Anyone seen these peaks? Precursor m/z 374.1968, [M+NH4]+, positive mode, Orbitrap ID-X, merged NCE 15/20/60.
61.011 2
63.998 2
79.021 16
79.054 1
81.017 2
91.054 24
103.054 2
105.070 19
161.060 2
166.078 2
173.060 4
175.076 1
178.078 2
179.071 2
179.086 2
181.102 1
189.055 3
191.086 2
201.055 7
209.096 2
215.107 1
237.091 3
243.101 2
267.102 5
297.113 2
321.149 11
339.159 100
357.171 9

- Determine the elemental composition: C21H24O5
- What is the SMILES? COc1cc(CCc2ccccc2)c(C(=O)O)c2c1CC(C(C)(C)O)O2
